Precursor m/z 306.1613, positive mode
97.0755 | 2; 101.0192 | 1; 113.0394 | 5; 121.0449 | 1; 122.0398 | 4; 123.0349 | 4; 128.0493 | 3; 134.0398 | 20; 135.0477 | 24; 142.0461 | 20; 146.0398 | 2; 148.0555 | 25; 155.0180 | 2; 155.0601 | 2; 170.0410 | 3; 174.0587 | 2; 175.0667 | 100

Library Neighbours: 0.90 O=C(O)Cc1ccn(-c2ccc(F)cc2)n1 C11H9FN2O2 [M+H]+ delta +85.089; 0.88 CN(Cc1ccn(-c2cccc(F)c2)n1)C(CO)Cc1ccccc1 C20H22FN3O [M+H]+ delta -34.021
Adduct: [M+H]+
Formula: C16H20FN3O2
Smiles: OCCC1COCCN1Cc1ccn(-c2cccc(F)c2)n1
Instrument: Orbitrap ID-X
Collision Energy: NCE 60%
